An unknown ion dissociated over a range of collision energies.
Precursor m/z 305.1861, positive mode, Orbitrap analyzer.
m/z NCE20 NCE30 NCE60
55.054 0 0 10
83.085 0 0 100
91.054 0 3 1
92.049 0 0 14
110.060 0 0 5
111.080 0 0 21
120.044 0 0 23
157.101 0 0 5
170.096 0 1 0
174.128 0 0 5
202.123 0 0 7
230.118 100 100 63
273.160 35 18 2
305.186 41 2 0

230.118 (C14H16NO2+) dominates at low energy and 83.085 (C6H11+) at high energy.
- Which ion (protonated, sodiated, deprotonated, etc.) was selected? [M+H]+
- Can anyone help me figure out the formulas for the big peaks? 273.160 C16H21N2O2+, 230.118 C14H16NO2+, 120.044 C7H6NO+, 111.080 C7H11O+, 92.049 C6H6N+, 83.085 C6H11+, 55.054 C4H7+
- Assigned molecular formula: C17H24N2O3
- 2D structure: O(C)CCNC(=O)c1cccc(NC(=O)C2CCCCC2)c1
